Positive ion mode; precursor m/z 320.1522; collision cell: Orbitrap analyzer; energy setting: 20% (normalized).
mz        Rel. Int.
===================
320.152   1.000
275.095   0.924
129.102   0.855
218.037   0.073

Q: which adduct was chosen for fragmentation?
[M+H]+
Monoisotopic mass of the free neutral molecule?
319.1451
Elemental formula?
C17H22ClN3O
Q: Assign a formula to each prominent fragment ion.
275.095 C15H16ClN2O+; 218.037 C12H9ClNO+; 129.102 C6H13N2O+
Ring/double-bond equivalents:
8
Structure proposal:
CN(C)CCCNC(=O)c1cc(-c2ccc(Cl)cc2)cn1C
